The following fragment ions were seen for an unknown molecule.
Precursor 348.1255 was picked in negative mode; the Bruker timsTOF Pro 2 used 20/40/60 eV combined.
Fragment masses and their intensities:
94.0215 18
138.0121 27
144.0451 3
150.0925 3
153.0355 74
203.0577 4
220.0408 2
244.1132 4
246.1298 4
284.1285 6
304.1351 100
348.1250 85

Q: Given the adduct [M-H]-, what is the neutral mass? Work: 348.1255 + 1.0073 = 349.1328 Da.
68 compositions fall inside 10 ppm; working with C18H20FNO5 (+0.6 ppm; RDBE 9).
MS2 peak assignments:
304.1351 C17H19FNO3-, loss of carbon dioxide (CO2)
284.1285 C17H18NO3-, loss of CHFO2
246.1298 C15H17FNO-, loss of C3H2O4
203.0577 C11H9NO3-, loss of C7H10FO2
153.0355 C8H6FO2-, loss of C10H13NO3
138.0121 C7H3FO2-, loss of C11H16NO3
94.0215 C6H3F-, loss of C12H16NO5
Spectrum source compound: COC(=O)c1cc(F)cc(C(=O)N2C(C(=O)O)CC3CCCCC32)c1, C18H20FNO5.
